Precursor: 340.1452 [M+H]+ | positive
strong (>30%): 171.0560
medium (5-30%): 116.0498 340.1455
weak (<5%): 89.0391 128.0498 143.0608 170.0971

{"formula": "C22H17N3O", "fragments": "171.0560 C10H7N2O+, 128.0498 C9H6N+", "smiles": "c1ccccc1N(C(=O)Nc1cnc2ccccc2c1)c1ccccc1", "instrument": "Bruker timsTOF Pro 2", "collision_energy": "20/40/60 eV combined", "ccs": "188.3"}
